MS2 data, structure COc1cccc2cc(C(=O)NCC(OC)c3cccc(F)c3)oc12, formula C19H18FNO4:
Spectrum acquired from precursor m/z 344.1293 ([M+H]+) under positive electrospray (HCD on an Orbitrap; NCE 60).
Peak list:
m/z|height [%]
175.039|100
147.044|3
135.044|6
119.049|29
117.033|15
91.054|6
89.038|7
